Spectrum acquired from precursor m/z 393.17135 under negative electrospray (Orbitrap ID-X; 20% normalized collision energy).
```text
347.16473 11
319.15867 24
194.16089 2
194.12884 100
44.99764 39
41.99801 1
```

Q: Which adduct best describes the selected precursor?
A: [M+HCOO]-
Q: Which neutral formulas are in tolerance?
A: C16H24N6OS (-0.2 ppm), C23H24O3 (+1.7 ppm), C13H25FN6O2S (-3.5 ppm), C15H28F4O2S (-4.2 ppm), C14H29N4O2PS (-5.0 ppm); 26 CHNOPSFCl formulas within 5 ppm
Q: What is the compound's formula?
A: C16H24N6OS
Q: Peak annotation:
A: 347.16473 C16H23N6OS-
Q: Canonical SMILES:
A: Cc1csc(CCNC(=O)CC2(Cn3cnnn3)CCCCC2)n1
